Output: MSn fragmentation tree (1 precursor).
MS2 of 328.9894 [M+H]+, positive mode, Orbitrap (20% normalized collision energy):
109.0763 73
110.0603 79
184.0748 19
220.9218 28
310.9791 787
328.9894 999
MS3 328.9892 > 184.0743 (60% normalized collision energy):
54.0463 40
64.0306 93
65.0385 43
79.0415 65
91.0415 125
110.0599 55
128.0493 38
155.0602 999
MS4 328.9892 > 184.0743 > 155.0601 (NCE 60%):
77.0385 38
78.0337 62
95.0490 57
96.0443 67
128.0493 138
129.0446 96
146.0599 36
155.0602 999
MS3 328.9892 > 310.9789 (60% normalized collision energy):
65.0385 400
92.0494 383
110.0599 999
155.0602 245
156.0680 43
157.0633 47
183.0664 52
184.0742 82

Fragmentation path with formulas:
C10H10IN4O+ -(H2IO)-> C10H8N4+ -(HN2)-> C10H7N2+
C10H10IN4O+ -(H2O)-> C10H8IN4+
Question: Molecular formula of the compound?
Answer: C10H9IN4O
Question: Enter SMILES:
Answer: O=C(NCc1ccccn1)c1[nH]ncc1I
Question: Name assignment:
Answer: 4-iodo-N-(2-pyridinylmethyl)-1H-pyrazole-3-carboxamide
